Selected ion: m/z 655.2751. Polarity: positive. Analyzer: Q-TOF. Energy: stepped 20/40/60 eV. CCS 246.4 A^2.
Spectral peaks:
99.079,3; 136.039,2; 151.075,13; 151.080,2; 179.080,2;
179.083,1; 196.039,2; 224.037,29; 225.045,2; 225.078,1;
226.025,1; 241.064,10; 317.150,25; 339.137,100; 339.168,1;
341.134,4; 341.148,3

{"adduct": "[2M+Na]+", "formula": "C17H20N2O4", "precursor_ion": "C34H40N4NaO8+", "fragments": "151.075 C9H11O2+", "groups": "amide, methoxy, benzene ring, pyridine", "name": "N-[(2,4-dimethoxyphenyl)methyl]-N,1-dimethyl-2-oxo-1,2-dihydropyridine-4-carboxamide", "smiles": "COc1ccc(CN(C)C(=O)c2ccn(C)c(=O)c2)c(OC)c1"}
